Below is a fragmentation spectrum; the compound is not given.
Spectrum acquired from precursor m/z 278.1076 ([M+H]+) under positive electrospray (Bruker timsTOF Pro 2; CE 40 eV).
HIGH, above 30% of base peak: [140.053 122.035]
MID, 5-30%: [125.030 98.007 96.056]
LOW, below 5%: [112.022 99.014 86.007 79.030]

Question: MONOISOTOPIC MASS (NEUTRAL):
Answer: 277.0997
Question: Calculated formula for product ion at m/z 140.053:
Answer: C7H10NS+
Question: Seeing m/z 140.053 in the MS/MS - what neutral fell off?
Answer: C5H6N4O
Question: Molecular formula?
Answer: C12H15N5OS
Question: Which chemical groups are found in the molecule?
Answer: urea, thiazole
Question: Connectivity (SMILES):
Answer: CCC(C)(NC(=O)Nc1cccnn1)c1nccs1
